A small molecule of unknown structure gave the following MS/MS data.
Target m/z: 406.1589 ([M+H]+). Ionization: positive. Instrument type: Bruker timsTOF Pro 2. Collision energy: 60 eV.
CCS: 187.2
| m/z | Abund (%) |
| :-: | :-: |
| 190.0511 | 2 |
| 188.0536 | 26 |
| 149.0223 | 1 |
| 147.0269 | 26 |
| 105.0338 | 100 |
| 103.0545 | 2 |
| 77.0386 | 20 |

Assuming [M+H]+, what neutral mass results? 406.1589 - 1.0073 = 405.1516 Da.
Mass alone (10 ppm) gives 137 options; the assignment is C23H23N3O2S, error +1.3 ppm, RDBE 14.
Assign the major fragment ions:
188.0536 C11H10NS+, loss of C12H14N2O2
105.0338 C7H5O+, loss of C16H19N3OS; benzoyl
77.0386 C6H5+, loss of C17H19N3O2S; phenyl
Substructure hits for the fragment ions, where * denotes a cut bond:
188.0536 *Cc1ccc(-c2csc(C)n2)cc1
105.0338 *C(=O)c1ccccc1
77.0386 *c1ccccc1
What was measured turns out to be Cc1nc(-c2ccc(CNC(=O)C3CCCN3C(=O)c3ccccc3)cc2)cs1, i.e. C23H23N3O2S.
